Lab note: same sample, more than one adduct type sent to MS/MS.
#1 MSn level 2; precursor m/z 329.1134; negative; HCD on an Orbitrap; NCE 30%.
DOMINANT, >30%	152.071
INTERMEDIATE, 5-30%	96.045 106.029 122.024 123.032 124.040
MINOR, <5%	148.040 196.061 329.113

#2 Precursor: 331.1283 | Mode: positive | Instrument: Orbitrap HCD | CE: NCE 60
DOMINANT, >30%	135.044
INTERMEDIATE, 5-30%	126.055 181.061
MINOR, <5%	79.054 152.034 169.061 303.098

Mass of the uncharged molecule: 330.1207 from 329.1134 as [M-H]-, 330.1210 from 331.1283 as [M+H]+.
formula: C17H18N2O5
fragments: from the [M-H]- precursor, 152.071 C8H10NO2-; 124.040 C6H6NO2-; 123.032 C6H5NO2-; 122.024 C6H4NO2-; 106.029 C6H4NO-
smiles: CCOc1cn(C)c(C(=O)NCc2ccc3c(c2)OCO3)cc1=O
